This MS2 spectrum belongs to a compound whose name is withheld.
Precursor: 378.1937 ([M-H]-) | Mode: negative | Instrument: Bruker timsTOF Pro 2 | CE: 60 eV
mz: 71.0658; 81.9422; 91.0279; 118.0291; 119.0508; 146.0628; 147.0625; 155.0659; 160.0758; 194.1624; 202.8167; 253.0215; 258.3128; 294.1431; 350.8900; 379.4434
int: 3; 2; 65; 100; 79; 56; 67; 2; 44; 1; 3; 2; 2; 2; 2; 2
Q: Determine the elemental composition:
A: C21H25N5O2
Q: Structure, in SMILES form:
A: COc1ccc(C2CCCCCN2C(=O)Nc2ccc3nc(C)nn3c2)cc1
Q: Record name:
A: 2-(4-methoxyphenyl)-N-{2-methyl-[1,2,4]triazolo[1,5-a]pyridin-6-yl}azepane-1-carboxamide
